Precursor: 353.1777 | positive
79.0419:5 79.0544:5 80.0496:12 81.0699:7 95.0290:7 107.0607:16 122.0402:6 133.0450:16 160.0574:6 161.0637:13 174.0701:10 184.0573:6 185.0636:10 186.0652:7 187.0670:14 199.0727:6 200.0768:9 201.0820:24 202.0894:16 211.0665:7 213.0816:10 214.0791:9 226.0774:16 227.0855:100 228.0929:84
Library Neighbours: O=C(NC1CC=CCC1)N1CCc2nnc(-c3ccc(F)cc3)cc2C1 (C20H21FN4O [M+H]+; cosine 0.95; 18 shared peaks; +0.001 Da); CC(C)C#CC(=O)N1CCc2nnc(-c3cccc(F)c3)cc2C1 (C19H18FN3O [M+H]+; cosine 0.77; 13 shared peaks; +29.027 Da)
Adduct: [M+H]+
Candidate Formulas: C19H28O4S (-1.2 ppm), C20H21FN4O (+1.4 ppm), C17H27F3O2S (+5.8 ppm); 52 CHNOPSFCl formulas within 10 ppm
Formula: C20H21FN4O
Fragments: 228.0929 C13H11FN3+; 202.0894 C12H11FN2+; 201.0820 C12H10FN2+
Smiles: O=C(NC1CC=CCC1)N1CCc2nnc(-c3cccc(F)c3)cc2C1
Instrument: Bruker timsTOF Pro 2
Collision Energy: 60 eV
Ccs: 192.1
